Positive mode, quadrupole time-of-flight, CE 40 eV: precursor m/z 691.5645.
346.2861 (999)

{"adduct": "[2M+H]+", "neutral_mass": "345.2780", "formula": "C21H35N3O"}
